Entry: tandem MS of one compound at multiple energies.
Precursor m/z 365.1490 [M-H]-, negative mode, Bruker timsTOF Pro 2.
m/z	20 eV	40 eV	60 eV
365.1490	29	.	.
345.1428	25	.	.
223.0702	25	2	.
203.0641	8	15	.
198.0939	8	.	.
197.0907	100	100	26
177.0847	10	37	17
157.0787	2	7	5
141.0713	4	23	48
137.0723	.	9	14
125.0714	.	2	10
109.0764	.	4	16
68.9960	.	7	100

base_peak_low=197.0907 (C7H12F3N2O-); base_peak_high=68.9960 (CF3-)
1. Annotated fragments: 345.1428 C19H19F2N2O2-; 223.0702 C8H10F3N2O2-; 203.0641 C8H9F2N2O2-; 197.0907 C7H12F3N2O-; 177.0847 C7H11F2N2O-; 141.0713 C11H9-; 137.0723 C7H9N2O-; 125.0714 C6H9N2O-
2. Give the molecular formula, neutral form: C19H21F3N2O2
3. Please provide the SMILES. CC(C)C(NC(=O)Cc1cccc2ccccc12)C(=O)NCC(F)(F)F
